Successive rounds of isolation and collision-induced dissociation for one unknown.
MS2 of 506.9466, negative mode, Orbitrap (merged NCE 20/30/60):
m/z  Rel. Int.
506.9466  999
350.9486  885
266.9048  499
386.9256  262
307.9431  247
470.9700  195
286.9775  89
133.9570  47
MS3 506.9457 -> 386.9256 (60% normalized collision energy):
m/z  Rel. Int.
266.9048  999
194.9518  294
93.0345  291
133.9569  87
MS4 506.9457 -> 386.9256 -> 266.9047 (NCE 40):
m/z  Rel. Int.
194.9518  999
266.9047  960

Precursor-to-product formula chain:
C22H11Cl4N2O4- -(C7H4O2)-> C15H7Cl4N2O2- -(C7H4O2)-> C8H3Cl4N2-
Question: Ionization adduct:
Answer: [M-H]-
Question: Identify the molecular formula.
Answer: C22H12Cl4N2O4
Question: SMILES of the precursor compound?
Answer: O=C(c1ccccc1O)c1[nH]c(Cl)c(Cl)c1-n1c(C(=O)c2ccccc2O)cc(Cl)c1Cl
Question: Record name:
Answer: Marinopyrrole A
Question: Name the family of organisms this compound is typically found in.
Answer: Streptomycetaceae
